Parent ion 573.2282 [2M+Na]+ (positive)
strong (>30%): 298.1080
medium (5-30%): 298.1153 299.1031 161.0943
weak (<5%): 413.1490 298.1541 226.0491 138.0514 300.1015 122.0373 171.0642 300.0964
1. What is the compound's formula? C12H21NO4S
2. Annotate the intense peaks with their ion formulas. 298.1080 C12H21NNaO4S+
3. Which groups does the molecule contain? carboxylic acid, sulfonamide, pyrrolidine
4. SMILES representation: O=C(O)C1CCN(S(=O)(=O)CC2CCCCC2)C1
5. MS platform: Bruker timsTOF Pro 2
6. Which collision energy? 60 eV
7. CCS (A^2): 233.4
